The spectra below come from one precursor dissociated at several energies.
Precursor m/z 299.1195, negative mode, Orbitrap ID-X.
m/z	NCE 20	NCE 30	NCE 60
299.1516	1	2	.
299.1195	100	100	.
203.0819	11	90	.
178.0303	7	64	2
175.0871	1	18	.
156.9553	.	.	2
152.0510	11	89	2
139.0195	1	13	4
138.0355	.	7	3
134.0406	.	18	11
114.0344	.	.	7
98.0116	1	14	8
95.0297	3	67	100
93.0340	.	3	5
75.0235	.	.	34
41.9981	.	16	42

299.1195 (C17H16FN2O2-) is most intense at low collision energy but is overtaken by 95.0297 (C6H4F-) at high collision energy.
What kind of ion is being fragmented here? [M-H]-. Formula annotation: C17H17FN2O2. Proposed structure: O=C(CNC(=O)c1cccc(F)c1)NC(C)c1ccccc1.
